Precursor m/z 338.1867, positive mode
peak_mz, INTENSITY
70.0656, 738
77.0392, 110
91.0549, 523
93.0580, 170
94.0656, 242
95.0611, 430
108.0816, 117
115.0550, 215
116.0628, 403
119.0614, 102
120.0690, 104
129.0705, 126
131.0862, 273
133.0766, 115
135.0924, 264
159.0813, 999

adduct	[M+H-H2O]+
candidate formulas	C11H27FN7O3P (+0.8 ppm), C20H25N3O3 (+1.1 ppm), C15H28F3N3OS (-1.5 ppm), C8H22F5N9O (+9.1 ppm), C17H26F5NO (-9.8 ppm); 44 CHNOPSFCl formulas within 10 ppm
formula	C20H25N3O3
fragments	159.0813 C11H11O+; 135.0924 C8H11N2+; 133.0766 C8H9N2+; 108.0816 C7H10N+; 94.0656 C6H8N+; 93.0580 C6H7N+; 91.0549 C7H7+; 70.0656 C4H8N+
smiles	CC1(C)C(NC(=O)c2cccc(-c3cnco3)c2)CC1N1CCOCC1
instrument	Bruker timsTOF Pro 2
collision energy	60 eV
ccs	175.4
